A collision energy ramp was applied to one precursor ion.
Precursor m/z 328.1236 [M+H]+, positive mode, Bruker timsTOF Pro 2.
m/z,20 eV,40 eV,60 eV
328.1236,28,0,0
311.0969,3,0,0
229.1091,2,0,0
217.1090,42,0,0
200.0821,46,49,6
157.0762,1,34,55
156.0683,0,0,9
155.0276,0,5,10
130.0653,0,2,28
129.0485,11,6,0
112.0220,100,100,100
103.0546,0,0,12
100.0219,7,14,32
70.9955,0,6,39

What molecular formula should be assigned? C16H17N5OS
Molecule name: 3-[(2-methyl-1,3-thiazol-5-yl)methyl]-1-{[3-(1H-pyrazol-1-yl)phenyl]methyl}urea
Annotation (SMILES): Cc1ncc(CNC(=O)NCc2cccc(-n3cccn3)c2)s1
